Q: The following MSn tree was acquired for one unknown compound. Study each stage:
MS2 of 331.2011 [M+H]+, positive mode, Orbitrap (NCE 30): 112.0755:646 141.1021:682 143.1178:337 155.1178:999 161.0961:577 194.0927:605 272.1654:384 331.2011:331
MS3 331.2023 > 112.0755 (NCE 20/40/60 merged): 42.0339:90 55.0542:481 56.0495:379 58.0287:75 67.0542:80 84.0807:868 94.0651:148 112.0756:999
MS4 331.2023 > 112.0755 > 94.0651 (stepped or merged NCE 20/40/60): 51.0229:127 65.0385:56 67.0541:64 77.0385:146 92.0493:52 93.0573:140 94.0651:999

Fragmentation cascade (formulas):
C19H27N2O3+ -(C13H17NO2)-> C6H10NO+ -(H2O)-> C6H8N+
{"formula": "C19H26N2O3", "smiles": "O=C(NC)C1CCN(C(=O)COc2ccc3c(c2)CCCC3)CC1"}
